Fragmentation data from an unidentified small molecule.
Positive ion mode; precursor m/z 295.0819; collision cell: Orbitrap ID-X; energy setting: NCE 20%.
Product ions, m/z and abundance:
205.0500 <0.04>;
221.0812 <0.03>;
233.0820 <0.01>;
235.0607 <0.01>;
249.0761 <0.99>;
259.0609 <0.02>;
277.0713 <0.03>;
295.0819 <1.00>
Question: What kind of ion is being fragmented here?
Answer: [M+H]+
Question: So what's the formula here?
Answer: C14H14O7
Question: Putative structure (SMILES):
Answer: COc1cc(OC)c2c(=O)oc(CC(O)C(=O)O)cc2c1
